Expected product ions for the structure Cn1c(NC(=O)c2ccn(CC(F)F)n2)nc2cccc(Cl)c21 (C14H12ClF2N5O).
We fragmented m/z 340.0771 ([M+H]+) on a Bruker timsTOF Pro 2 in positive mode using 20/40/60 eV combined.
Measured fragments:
340.079=100 <C14H13ClF2N5O+>
159.038=86
139.031=7
208.028=7 <C9H7ClN3O+>
322.068=4 <C14H11ClF2N5+>
133.058=4 <C5H7F2N2+>
95.025=3 <C4H3N2O+>
108.033=2
183.033=2
145.058=2
